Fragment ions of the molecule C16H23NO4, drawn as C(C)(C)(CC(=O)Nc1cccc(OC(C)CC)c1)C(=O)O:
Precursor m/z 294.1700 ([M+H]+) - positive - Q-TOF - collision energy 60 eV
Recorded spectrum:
65.0385[29.5] (C5H5+); 80.0494[26.2] (C5H6N+); 81.0338[39.5] (C5H5O+); 92.0485[10.8] (C6H6N+); 93.0337[100.0] (C6H5O+); 105.0708[3.7] (C8H9+); 108.0450[64.9] (C6H6NO+); 110.0602[26.8] (C6H8NO+); 136.0396[6.7] (C7H6NO2+); 150.0925[15.2] (C9H12NO+)
